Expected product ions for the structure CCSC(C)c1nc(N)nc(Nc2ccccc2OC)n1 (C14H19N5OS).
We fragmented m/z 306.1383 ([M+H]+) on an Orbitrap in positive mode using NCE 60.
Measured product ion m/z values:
30-100% at m/z 244.1197	214.1091	212.0934	159.0667	71.0603.
5-30% at m/z 229.0963	174.0665	172.0872	149.0711	124.0745	122.0601	120.0445.
